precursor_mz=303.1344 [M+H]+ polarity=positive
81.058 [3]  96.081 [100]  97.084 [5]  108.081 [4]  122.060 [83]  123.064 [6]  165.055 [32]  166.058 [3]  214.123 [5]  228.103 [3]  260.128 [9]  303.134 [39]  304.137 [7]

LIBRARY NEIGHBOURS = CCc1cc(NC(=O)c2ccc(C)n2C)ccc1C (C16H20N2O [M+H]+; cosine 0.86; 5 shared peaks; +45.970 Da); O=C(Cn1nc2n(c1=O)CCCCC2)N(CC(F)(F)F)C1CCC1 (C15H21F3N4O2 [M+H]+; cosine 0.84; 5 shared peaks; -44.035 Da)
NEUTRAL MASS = 302.1267
CANDIDATE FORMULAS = C16H18N2O4 (+1.5 ppm), C12H24ClFO5 (-8.3 ppm), C13H22N2O4S (-9.6 ppm); 41 CHNOPSFCl formulas within 10 ppm
FORMULA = C16H18N2O4
PRECURSOR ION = C16H19N2O4+
RDBE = 9
SMILES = Cc1ccc(C(=O)NCc2cccc(OCC(=O)O)c2)n1C
INSTRUMENT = Bruker timsTOF Pro 2
COLLISION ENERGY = 20 eV
CCS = 168.4
